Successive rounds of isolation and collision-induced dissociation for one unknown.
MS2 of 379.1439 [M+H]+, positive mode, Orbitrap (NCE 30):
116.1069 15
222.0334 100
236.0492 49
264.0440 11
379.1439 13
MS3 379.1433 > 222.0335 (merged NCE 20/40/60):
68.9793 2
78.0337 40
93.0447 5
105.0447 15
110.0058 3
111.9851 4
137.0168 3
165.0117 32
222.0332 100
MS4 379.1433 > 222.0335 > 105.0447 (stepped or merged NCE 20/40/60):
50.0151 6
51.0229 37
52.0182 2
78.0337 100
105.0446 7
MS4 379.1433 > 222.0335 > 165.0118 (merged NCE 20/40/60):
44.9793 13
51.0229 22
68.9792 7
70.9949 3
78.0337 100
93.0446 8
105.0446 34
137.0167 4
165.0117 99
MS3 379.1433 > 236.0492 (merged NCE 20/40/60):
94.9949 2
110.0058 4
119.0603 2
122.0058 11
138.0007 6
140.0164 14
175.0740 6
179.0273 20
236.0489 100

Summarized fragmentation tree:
C17H23N4O4S+ -(C8H15NO2)-> C9H8N3O2S+ -(C2H3NO)-> C7H5N2OS+
C17H23N4O4S+ -(C7H13NO2)-> C10H10N3O2S+
1. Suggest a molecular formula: C17H22N4O4S
2. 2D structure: CC1CN(C(=O)CSc2ccnc3c2c(=O)n(C)c(=O)n3C)CC(C)O1
